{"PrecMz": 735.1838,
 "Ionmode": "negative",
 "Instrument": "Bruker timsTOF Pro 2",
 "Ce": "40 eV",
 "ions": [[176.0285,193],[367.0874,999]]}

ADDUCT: [2M-H]-
NEUTRAL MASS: 368.0943
FORMULA: C18H16N4O3S
NAME: 3-(4-{thieno[2,3-d]pyrimidin-4-yl}piperazine-1-carbonyl)benzoic acid
SMILES: n1cnc2sccc2c1N1CCN(C(=O)c2cccc(C(=O)O)c2)CC1
